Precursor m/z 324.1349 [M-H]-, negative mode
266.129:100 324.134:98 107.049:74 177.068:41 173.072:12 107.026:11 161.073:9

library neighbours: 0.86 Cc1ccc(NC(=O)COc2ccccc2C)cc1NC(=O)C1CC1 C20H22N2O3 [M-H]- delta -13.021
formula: C18H19N3O3
fragments: 266.129 C16H16N3O-; 161.073 C9H9N2O-; 107.049 C7H7O-
smiles: Cc1ccc(OCC(=O)Nc2ccc(NC(=O)C3CC3)nc2)cc1
instrument: Bruker timsTOF Pro 2
collision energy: 20/40/60 eV combined
ccs: 191.0
